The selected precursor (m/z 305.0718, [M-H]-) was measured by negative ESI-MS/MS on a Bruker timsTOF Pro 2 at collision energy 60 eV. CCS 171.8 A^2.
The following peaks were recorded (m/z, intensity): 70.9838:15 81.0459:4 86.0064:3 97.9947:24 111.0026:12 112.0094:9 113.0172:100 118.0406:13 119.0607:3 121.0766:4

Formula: C13H14N4O3S
Smiles: O=C(O)c1csc(CNC(=O)c2cnn3c2CCCC3)n1
Name: 2-[({4H,5H,6H,7H-pyrazolo[1,5-a]pyridin-3-yl}formamido)methyl]-1,3-thiazole-4-carboxylic acid
